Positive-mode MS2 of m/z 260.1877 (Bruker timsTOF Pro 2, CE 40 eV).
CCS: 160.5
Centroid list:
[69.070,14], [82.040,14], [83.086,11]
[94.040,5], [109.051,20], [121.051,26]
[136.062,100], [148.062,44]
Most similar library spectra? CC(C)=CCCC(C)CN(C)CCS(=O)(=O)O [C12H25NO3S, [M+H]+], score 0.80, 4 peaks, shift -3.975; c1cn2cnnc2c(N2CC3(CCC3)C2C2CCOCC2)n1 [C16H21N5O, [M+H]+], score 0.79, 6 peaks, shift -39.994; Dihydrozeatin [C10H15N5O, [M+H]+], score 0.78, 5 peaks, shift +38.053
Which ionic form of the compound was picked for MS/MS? [M+H]+
Molecular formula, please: C14H21N5
Predicted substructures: pyrrolidine
Tentative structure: CC(C)CC1(C)CCCN1c1nccn2cnnc12
